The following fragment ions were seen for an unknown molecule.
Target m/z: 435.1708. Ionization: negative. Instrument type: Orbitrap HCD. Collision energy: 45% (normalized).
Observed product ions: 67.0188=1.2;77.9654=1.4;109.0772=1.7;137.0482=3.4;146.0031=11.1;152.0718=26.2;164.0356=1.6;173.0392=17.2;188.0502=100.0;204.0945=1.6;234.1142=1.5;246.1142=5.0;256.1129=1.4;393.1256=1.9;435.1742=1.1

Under [M-H]-, neutral M equals 435.1708 + 1.0073 = 436.1781 Da.
formula_candidates=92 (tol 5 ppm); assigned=C20H28N4O5S; error=+0.1 ppm; rdbe=9
Assign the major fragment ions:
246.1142 C14H16NO3-, loss of C6H11N3O2S
188.0502 C6H10N3O2S-, loss of C14H17NO3
173.0392 C6H9N2O2S-, loss of C14H18N2O3
152.0718 C8H10NO2-, loss of C12H17N3O3S
146.0031 C3H4N3O2S-, loss of C17H23NO3
The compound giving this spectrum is N-(3,5-DIMETHOXYPHENYL)-1-{[1-(PROPAN-2-YL)-1H-IMIDAZOL-4-YL]SULFONYL}PIPERIDINE-4-CARBOXAMIDE, C20H28N4O5S, SMILES COc1cc(NC(=O)C2CCN(S(=O)(=O)c3cn(C(C)C)cn3)CC2)cc(OC)c1.
